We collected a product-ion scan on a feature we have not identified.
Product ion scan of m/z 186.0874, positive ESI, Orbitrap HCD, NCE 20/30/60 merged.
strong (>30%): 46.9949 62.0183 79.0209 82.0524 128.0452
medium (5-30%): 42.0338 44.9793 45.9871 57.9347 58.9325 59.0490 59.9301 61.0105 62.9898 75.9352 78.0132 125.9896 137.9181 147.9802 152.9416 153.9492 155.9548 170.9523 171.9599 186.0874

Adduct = [M+H]+
Formula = C7H11N3O3
Name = Secnidazole
Smiles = Cc1ncc([N+](=O)[O-])n1CC(C)O
